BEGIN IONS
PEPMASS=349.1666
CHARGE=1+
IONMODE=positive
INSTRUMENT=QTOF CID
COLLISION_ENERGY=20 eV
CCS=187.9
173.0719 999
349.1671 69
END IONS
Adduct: [M+H]+
Formula: C20H20N4O2
Fragments: 173.0719 C10H9N2O+
Groups: amide; lactam; benzene ring; imidazole
Smiles: Cc1nc2cc(C(=O)Nc3ccccc3N3CCCC3=O)ccc2n1C
